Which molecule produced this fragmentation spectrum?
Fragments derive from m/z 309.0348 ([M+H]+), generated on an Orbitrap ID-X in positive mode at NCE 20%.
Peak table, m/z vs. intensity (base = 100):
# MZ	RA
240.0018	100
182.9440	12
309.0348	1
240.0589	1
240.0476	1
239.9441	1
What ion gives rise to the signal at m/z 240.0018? C10H11BrNO+
Which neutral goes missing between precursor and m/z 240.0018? C2H3N3
State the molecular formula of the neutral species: C12H13BrN4O
Double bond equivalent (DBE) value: 8
Functional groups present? amide; benzene ring; aryl bromide
Elucidated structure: n1cnn(C(C)CNC(=O)c2cccc(Br)c2)c1
